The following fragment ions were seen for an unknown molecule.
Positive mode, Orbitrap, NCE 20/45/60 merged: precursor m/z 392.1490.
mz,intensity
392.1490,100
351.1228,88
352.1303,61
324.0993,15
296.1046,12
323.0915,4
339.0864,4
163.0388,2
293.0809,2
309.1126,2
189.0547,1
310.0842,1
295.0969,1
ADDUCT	[M+H]+
FORMULA	C23H21NO5
SMILES	CCc1cc2c(=O)c(-c3ccc4c(c3)OCCCO4)c(C)oc2cc1OCC#N
